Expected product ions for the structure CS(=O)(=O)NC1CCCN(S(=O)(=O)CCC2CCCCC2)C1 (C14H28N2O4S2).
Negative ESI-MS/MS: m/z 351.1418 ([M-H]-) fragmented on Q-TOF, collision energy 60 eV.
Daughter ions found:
(63.963,7) <O2S->|(64.971,4) <HO2S->|(78.974,11) <HNO2S->|(78.986,23) <CH3O2S->|(91.982,23) <CH2NO2S->|(93.997,51) <CH4NO2S->|(162.047,10) <C5H10N2O2S->|(175.055,7) <C6H11N2O2S->|(177.071,100) <C6H13N2O2S->
Ion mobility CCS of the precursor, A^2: 178.8
